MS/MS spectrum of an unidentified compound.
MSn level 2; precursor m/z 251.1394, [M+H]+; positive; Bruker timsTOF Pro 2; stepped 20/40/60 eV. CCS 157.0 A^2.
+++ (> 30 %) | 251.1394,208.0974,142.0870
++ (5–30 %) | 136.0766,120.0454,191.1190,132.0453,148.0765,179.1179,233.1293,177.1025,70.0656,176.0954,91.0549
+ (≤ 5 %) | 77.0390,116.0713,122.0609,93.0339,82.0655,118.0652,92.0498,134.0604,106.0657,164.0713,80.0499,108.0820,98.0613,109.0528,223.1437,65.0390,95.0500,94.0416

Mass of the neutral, [M+H]+ basis: 251.1394 - 1.0073 = 250.1321 Da
10 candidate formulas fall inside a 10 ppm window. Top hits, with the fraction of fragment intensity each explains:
C13H18N2O3 +1.5 ppm, 100%
C11H20F2N2S +2.4 ppm, 28%
C10H19FN2O4 -3.0 ppm, 30%
C8H19ClN6O +4.9 ppm, 45%
C7H19N6O2P +5.6 ppm, 84%
Preferred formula C13H18N2O3 -- +1.5 ppm, RDBE 6, strongest fragment support.
Can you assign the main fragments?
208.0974 C11H14NO3+, loss of C2H5N
191.1190 C11H15N2O+, loss of C2H4O2
148.0765 C9H10NO+, loss of C4H9NO2
142.0870 C7H12NO2+, loss of C6H7NO
136.0766 C8H10NO+, loss of C5H9NO2
132.0453 C8H6NO+, loss of C5H13NO2
120.0454 C7H6NO+, loss of C6H13NO2
Assign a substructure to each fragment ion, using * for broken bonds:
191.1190 *C(=O)N1CCN(c2ccccc2*)CC1
142.0870 *CCN(CC*)C(=O)COC
The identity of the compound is COCC(=O)N1CCN(c2ccccc2O)CC1, formula C13H18N2O3.
